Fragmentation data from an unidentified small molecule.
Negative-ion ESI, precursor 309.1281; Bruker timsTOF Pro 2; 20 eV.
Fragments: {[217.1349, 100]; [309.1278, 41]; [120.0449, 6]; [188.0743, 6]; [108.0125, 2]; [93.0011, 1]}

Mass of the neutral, [M-H]- basis: 309.1281 + 1.0073 = 310.1354 Da
Elemental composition C15H22N2O3S (+0.8 ppm, RDBE 6), picked from 37 formulas within 10 ppm.
Fragment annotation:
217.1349 C13H17N2O-, loss of C2H4O2S
188.0743 C8H14NO2S-, loss of C7H7NO
120.0449 C7H6NO-, loss of C8H15NO2S
Which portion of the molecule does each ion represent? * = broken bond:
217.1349 *N1CCCCC1CNC(=O)c1ccccc1
188.0743 *CC1CCCCN1S(=O)(=O)CC
120.0449 *NC(=O)c1ccccc1
The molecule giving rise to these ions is CCS(=O)(=O)N1CCCCC1CNC(=O)c1ccccc1 (C15H22N2O3S).
